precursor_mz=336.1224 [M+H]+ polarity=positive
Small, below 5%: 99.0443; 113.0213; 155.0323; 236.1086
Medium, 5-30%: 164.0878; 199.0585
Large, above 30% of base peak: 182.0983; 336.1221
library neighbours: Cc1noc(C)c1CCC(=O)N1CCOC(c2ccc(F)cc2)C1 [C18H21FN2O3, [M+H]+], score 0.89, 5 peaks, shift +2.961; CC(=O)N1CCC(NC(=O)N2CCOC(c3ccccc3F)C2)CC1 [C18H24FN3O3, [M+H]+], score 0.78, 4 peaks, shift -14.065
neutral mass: 335.1145
formula: C15H17F4NO3
fragments: 236.1086 C13H15FNO2+; 199.0585 C7H10F3O3+; 182.0983 C7H14F2NO2+; 164.0878 C7H12F2NO+; 155.0323 C5H6F3O2+
smiles: FC(F)(F)COCCC(=O)N1CCOC(c2ccccc2F)C1
instrument: Bruker timsTOF Pro 2
collision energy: 20 eV
ccs: 171.4
